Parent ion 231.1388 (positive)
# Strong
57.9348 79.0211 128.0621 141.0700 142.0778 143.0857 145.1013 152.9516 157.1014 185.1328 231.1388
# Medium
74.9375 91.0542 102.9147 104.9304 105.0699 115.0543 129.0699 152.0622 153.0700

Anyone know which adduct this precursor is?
[M+H-H2O]+
Formula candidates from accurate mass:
C8H20N6OS (+0.6 ppm), C12H21FO4 (-1.2 ppm), C15H20O3 (+3.4 ppm), C13H22F2S (+4.3 ppm)
MolecularFormula:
C15H20O3
Assign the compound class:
Terpene lactones
Best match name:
Arteannuin B
In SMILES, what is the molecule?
C=C1C(=O)OC23C1CCC(C)C2CCC1(C)OC13
Instrument:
Orbitrap ID-X, MSn scans merged into one pseudo-MS2
Energy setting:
stepped or merged NCE 20/30/40/60
